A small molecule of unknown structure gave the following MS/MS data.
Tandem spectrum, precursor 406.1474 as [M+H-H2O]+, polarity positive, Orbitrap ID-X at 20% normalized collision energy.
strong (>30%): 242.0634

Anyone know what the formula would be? C24H25NO4S. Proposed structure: COc1ccc(C(=O)CC(Sc2ccccc2N)c2ccc(OC)c(OC)c2)cc1.
